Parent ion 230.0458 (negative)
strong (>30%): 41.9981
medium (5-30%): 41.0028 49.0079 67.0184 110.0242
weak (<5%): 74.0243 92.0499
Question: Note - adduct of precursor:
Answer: [M-H]-
Question: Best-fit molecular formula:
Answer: C12H9NO4
Question: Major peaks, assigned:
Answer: 110.0242 C5H4NO2-, 67.0184 C4H3O-, 49.0079 C4H-, 41.9981 CNO-
Question: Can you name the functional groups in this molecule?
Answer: carboxylic acid, amide, benzene ring, furan
Question: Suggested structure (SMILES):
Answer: O=C(O)c1cccc(NC(=O)c2ccco2)c1
Question: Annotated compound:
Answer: 3-(furan-2-amido)benzoic acid
Question: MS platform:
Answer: Orbitrap ID-X
Question: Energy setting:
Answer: NCE 60
